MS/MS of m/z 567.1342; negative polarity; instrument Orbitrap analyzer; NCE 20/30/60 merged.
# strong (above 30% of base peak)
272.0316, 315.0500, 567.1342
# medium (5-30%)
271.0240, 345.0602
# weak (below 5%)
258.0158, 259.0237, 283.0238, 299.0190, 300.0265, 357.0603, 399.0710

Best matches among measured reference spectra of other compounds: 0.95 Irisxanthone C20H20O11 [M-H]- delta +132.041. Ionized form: [M-H]-. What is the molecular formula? C25H28O15. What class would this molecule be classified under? Benzopyrans / 1-benzopyrans. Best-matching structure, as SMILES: COc1cc2c(=O)c3c(O)c(C4OC(COC5OCC(O)(CO)C5O)C(O)C(O)C4O)c(O)cc3oc2cc1O. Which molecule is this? Polygalaxanthone III.
